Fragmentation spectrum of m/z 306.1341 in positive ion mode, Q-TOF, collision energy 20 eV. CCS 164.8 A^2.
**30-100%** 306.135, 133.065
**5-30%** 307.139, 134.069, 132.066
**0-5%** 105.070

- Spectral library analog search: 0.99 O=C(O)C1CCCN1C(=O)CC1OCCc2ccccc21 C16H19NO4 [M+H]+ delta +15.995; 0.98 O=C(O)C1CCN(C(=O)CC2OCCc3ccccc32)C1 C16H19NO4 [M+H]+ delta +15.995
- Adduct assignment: [M+H]+
- Molecular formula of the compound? C16H19NO5
- Determine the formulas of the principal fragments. 133.065 C9H9O+, 132.066 C5H10NO3+
- Identified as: 4-[2-(3,4-dihydro-1H-2-benzopyran-1-yl)acetyl]morpholine-2-carboxylic acid
- Structure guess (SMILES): C1Cc2ccccc2C(CC(=O)N2CCOC(C(=O)O)C2)O1
